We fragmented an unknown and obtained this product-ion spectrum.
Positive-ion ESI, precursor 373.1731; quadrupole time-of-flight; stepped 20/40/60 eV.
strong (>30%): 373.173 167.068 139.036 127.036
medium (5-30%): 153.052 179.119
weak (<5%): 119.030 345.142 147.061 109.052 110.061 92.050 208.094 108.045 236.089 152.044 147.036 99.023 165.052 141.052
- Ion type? [M+H]+
- Losses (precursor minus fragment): C2H4 (ethylene) to 345.142
- What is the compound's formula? C21H22F2N2O2
- Resolved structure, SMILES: c1cnccc1COC1CCN(C(=O)C2(c3ccc(F)cc3F)CCC2)C1
- Name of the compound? 4-[({1-[1-(2,4-difluorophenyl)cyclobutanecarbonyl]pyrrolidin-3-yl}oxy)methyl]pyridine
